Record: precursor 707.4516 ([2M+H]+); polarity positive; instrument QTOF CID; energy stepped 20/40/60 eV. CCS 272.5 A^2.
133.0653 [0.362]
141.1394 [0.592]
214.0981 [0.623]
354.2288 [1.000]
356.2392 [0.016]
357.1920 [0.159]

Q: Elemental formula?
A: C20H27N5O
Q: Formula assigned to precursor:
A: C40H55N10O2+
Q: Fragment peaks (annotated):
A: 354.2288 C20H28N5O+; 214.0981 C12H12N3O+; 141.1394 C8H17N2+
Q: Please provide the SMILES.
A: c1cccc(-n2nc(C)c(NC(=O)N3CC4CCCN4CC3C)c2C)c1
